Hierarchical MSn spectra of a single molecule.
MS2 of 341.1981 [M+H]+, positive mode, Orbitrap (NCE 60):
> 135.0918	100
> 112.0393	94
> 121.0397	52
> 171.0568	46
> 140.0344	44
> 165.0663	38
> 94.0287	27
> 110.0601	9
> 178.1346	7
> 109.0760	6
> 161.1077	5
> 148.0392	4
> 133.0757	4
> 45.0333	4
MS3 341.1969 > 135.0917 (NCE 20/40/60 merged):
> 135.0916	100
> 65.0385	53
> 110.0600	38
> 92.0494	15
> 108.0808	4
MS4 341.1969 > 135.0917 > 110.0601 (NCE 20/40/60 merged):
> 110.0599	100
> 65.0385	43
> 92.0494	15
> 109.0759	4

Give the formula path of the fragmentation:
C19H25N4O2+ -(C11H14N2O2)-> C8H11N2+
Neutral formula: C19H24N4O2
Write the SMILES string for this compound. Cc1ccnc(N2CCN(C(=O)c3cccc(OC(C)C)n3)CC2)c1
